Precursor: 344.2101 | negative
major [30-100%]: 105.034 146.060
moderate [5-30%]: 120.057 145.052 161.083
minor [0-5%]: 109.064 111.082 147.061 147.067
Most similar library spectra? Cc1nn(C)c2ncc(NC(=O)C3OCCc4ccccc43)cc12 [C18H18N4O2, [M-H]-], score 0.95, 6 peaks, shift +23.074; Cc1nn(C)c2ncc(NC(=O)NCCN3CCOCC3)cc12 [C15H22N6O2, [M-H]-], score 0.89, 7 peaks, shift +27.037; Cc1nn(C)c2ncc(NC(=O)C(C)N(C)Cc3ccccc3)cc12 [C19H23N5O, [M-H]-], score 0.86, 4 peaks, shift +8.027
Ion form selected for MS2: [M-H]-
Which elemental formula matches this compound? C18H27N5O2
Neutral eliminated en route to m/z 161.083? C10H17NO2
Substructure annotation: urea; pyridine; pyrazole
Enter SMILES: Cc1nn(C)c2ncc(NC(=O)NCCOC3CCCCC3C)cc12
Proposed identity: 3-{1,3-dimethyl-1H-pyrazolo[3,4-b]pyridin-5-yl}-1-{2-[(2-methylcyclohexyl)oxy]ethyl}urea
Instrument: Bruker timsTOF Pro 2
CE: 60 eV
Collision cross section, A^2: 192.7
